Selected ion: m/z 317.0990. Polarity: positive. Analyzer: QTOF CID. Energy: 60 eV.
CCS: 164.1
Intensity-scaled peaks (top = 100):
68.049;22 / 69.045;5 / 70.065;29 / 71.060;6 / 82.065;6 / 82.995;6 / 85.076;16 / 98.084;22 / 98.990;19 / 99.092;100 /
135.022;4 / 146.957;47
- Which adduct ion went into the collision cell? [M+H]+
- Annotated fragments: 146.957 C4H3O2S2+; 99.092 C5H11N2+; 70.065 C4H8N+
- What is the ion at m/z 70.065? C4H8N+
- Proposed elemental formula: C13H20N2O3S2
- Resolved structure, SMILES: CC(C)C(=O)N1CCCN(S(=O)(=O)c2cccs2)CC1
